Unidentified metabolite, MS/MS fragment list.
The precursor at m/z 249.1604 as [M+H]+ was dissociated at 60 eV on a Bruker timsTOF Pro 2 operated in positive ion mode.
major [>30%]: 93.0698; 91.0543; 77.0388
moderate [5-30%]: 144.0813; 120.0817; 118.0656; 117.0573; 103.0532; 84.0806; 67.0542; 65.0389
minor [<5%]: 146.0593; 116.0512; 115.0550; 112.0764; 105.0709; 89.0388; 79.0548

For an [M+H]+ ion, the uncharged species has mass 249.1604 - 1.0073 = 248.1531 Da.
10 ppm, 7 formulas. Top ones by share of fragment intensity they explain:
C7H20N8S -0.2 ppm, 21%
C14H20N2O2 +2.6 ppm, 100%
C7H17FN8O +8.8 ppm, 39%
Note: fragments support C14H20N2O2 best. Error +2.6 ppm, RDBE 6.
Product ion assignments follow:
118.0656 C8H8N+, loss of C6H13NO2
117.0573 C8H7N+, loss of C6H14NO2
93.0698 C7H9+, loss of C7H12N2O2
91.0543 C7H7+, loss of C7H14N2O2; benzyl/tropylium
77.0388 C6H5+, loss of C8H16N2O2; phenyl
67.0542 C5H7+, loss of C9H14N2O2
65.0389 C5H5+, loss of C9H16N2O2
Candidate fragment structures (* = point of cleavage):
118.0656 *Cc1ccccc1CN*
117.0573 *Cc1ccccc1CN*
77.0388 *c1ccccc1*
67.0542 *C1CCC(*)C1
Compound: NC1CCC(C(=O)NCc2ccccc2CO)C1; Formula: C14H20N2O2
